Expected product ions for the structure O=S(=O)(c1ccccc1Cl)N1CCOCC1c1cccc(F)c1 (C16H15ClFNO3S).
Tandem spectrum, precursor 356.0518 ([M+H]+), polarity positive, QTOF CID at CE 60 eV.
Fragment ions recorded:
(74.0160,4%); (75.0239,19%); (111.0000,100%); (139.0064,11%)
